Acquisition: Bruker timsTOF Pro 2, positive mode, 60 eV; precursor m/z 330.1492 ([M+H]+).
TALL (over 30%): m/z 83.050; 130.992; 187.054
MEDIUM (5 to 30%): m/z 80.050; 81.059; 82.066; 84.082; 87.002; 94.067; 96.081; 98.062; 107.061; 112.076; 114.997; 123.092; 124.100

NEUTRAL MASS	329.1409
PRECURSOR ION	C14H24N3O4S+
FRAGMENTS	187.054 C7H11N2O2S+, 130.992 C3H3N2O2S+, 96.081 C6H10N+, 87.002 C2H3N2S+, 83.050 C5H7O+
FORMULA	C14H23N3O4S
SMILES	CC(C)Cn1cnc(S(=O)(=O)N2CCOCC23CCOC3)c1
NAME	6-{[1-(2-methylpropyl)-1H-imidazol-4-yl]sulfonyl}-2,9-dioxa-6-azaspiro[4.5]decane
